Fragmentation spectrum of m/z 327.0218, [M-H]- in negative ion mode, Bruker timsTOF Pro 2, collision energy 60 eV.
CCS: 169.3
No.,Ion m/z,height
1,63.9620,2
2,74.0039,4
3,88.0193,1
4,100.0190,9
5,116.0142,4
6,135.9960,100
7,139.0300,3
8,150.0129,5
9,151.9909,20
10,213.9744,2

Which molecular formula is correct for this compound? C13H13ClN2O4S
Write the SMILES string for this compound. N#Cc1cc(Cl)ccc1S(=O)(=O)N(CC(=O)O)C1CCC1
Can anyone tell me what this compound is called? 2-(N-cyclobutyl-4-chloro-2-cyanobenzenesulfonamido)acetic acid
